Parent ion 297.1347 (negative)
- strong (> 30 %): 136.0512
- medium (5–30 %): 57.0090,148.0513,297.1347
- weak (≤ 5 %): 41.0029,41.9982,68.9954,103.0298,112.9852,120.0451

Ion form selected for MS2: [M-H]-. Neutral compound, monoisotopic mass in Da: 298.1430. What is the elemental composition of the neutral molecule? C16H18N4O2. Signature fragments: 41.9982 = cyanate. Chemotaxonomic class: Organoheterocyclic compounds > Pyridines and derivatives > Pyridinecarboxylic acids and derivatives. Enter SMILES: O=C(CCNNC(=O)c1ccncc1)NCc1ccccc1. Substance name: Nialamide. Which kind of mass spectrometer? Orbitrap ID-X. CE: stepped or merged NCE 15/20/60.
